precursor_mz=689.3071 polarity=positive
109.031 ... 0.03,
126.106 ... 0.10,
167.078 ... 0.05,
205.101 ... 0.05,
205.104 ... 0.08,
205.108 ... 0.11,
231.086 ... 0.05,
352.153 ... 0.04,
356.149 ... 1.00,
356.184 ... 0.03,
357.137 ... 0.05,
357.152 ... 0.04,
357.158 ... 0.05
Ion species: [2M+Na]+. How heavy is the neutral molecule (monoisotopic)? 333.1601. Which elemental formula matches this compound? C16H20FN5O2. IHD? 9. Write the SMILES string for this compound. Cc1nn(C)c(C)c1NC(=O)CNC(=O)NCc1ccc(F)cc1. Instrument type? Bruker timsTOF Pro 2. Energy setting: 60 eV. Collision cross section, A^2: 253.3.
